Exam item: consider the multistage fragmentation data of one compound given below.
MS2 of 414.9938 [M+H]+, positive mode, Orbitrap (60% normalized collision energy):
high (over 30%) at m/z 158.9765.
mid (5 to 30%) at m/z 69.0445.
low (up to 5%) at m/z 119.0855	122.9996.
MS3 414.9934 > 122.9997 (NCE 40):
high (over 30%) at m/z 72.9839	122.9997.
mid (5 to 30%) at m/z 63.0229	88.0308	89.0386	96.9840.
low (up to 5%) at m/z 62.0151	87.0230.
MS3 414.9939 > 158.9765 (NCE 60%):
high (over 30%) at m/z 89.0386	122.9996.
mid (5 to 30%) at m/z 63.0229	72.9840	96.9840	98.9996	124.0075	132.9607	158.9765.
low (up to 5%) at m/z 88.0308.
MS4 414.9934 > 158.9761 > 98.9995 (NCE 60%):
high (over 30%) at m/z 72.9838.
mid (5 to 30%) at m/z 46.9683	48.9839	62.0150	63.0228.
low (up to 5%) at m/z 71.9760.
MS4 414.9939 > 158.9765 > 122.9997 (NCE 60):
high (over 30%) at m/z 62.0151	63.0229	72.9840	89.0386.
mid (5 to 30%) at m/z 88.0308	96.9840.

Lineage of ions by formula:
C18H15Cl4N2O+ -(C11H11Cl3N2O)-> C7H4Cl+
C18H15Cl4N2O+ -(C11H10Cl2N2O)-> C7H5Cl2+ -(C2HCl)-> C5H4Cl+
C18H15Cl4N2O+ -(C11H10Cl2N2O)-> C7H5Cl2+ -(ClH)-> C7H4Cl+
Assigned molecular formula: C18H14Cl4N2O
Structure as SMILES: Clc1ccc(C(Cn2ccnc2)OCc2c(Cl)cccc2Cl)c(Cl)c1
Chemical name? Isoconazole
